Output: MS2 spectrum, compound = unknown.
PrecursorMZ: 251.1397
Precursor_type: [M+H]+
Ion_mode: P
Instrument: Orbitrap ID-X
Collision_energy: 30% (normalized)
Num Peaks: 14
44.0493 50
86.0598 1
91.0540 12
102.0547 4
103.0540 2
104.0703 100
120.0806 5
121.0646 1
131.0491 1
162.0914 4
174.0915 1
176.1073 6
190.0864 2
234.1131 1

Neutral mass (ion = [M+H]+): 251.1397 - 1.0073 = 250.1324 Da.
The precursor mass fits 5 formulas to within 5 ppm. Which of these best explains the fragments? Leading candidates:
C10H19FN2O4 -1.8 ppm, 86%
C13H18N2O3 +2.7 ppm, 100%
C11H20F2N2S +3.6 ppm, 26%
C11H23O4P -3.9 ppm, 0%
C12H23ClO3 -4.6 ppm, 0%
Fragment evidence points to C13H18N2O3; deviation +2.7 ppm, 6 rings plus double bonds.
My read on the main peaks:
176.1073 C11H14NO+, loss of C2H5NO2
162.0914 C10H12NO+, loss of C3H7NO2
120.0806 C8H10N+, loss of C5H9NO3
104.0703 C4H10NO2+, loss of C9H9NO
102.0547 C4H8NO2+, loss of C9H11NO
91.0540 C7H7+, loss of C6H12N2O3; benzyl/tropylium
44.0493 C2H6N+, loss of C11H13NO3
Matched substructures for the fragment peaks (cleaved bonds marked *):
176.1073 *CC(C(=O)NC(*)C)c1ccccc1
162.0914 *C(C)NC(=O)C(*)c1ccccc1
120.0806 *C(CN)c1ccccc1
104.0703 *NC(C)C(=O)OC
Confirmed: COC(=O)C(C)NC(=O)C(CN)c1ccccc1 (C13H18N2O3).
